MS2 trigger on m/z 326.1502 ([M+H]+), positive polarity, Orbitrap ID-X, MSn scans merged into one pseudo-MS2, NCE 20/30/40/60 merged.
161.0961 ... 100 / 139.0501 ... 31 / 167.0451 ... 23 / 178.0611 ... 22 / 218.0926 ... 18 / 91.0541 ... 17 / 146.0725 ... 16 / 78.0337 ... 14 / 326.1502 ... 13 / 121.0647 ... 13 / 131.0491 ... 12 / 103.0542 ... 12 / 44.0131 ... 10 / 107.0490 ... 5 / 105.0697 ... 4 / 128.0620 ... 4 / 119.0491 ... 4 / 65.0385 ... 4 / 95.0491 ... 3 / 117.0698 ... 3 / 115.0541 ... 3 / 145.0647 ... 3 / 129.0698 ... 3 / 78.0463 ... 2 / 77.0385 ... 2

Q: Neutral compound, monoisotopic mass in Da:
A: 325.1426
Q: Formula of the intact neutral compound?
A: C18H19N3O3
Q: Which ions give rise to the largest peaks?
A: 218.0926 C11H12N3O2+, 178.0611 C8H8N3O2+, 161.0961 C11H13O+, 146.0725 C10H10O+, 91.0541 C7H7+
Q: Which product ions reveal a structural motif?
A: 91.0541 = benzyl/tropylium
Q: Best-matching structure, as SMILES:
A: COc1ccc(C2CCN(C(=O)c3ccc(C(N)=O)cn3)C2)cc1
